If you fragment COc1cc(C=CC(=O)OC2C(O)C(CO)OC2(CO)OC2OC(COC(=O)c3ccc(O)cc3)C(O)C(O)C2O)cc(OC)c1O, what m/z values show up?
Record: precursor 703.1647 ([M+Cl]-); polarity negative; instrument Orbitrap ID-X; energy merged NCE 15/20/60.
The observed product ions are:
190.026: 100 C10H6O4- | 137.023: 57 C7H5O3- |
205.049: 47 C11H9O4- | 175.003: 19 |
93.034: 16 C6H5O- | 179.034: 11 C9H7O4- |
667.189: 9 | 239.055: 5 C11H11O6-
